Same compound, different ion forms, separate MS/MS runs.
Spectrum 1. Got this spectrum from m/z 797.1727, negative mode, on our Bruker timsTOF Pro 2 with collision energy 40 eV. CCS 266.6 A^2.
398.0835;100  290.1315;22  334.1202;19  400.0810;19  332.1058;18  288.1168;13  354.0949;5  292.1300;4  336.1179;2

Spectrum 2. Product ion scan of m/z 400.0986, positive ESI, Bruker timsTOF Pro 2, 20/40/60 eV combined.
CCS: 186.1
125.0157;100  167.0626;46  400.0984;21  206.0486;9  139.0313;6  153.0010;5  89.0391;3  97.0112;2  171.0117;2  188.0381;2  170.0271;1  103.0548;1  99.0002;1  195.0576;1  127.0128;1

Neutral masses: 399.0900 from 797.1727 as [2M-H]-; 399.0913 from 400.0986 as [M+H]+.
Formula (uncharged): C18H22ClNO5S. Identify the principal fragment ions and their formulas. from the [2M-H]- precursor, 398.0835 C18H21ClNO5S-; 332.1058 C18H19ClNO3-; 290.1315 C17H21ClNO-; 288.1168 C17H19ClNO-. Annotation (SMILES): CC(C)(Cc1cccc(Cl)c1)C(=O)N1CC2(C1)C(C(=O)O)CCS2(=O)=O.
